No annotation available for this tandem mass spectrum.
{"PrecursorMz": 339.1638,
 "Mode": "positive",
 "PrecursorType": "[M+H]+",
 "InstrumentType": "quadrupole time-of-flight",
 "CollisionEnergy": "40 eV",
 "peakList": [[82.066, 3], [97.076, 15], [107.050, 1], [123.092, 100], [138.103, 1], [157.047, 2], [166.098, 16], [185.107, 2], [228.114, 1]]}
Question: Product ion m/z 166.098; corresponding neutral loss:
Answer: C8H9F2NO
Question: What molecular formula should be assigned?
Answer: C16H20F2N4O2
Question: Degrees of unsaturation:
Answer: 8
Question: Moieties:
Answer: urea; benzene ring; pyrazole
Question: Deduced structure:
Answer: Cc1nn(C)cc1C(C)NC(=O)NCc1ccc(OC(F)F)cc1
